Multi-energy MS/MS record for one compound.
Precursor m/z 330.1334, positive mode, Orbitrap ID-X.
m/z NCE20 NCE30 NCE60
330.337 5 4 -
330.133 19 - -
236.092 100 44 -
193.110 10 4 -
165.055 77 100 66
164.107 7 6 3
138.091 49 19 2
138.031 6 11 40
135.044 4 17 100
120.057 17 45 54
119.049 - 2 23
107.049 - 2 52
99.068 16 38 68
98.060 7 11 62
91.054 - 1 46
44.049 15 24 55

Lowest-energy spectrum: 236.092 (C12H14NO4+) on top. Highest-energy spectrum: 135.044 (C8H7O2+) on top.
ADDUCT	[M+H]+
FRAGMENTS	236.092 C12H14NO4+; 165.055 C9H9O3+; 138.091 C8H12NO+; 138.031 C7H6O3+; 135.044 C8H7O2+; 120.057 C8H8O+; 119.049 C8H7O+; 107.049 C7H7O+
FORMULA	C18H19NO5
SMILES	CC(Oc1ccc2c(c1)OCO2)C(=O)NCCOc1ccccc1
